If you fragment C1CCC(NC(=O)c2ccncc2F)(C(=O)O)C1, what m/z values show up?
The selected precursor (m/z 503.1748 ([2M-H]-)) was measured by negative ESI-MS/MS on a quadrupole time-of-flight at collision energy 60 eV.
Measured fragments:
# mz | Relative intensity
96.025 | 100
110.062 | 4
132.033 | 5
187.088 | 31
203.083 | 5
207.093 | 6
251.084 | 17
